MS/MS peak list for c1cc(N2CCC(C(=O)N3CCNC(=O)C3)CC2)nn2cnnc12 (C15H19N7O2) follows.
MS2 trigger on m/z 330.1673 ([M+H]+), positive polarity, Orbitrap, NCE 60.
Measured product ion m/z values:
-----
55.0541|0.11
67.0540|0.04
80.0493|0.05
82.0649|0.53
85.0758|0.04
99.0551|0.07
120.0805|0.04
121.0507|0.30
148.0616|1.00
174.0776|0.17
202.1087|0.22
230.1038|0.04
-----
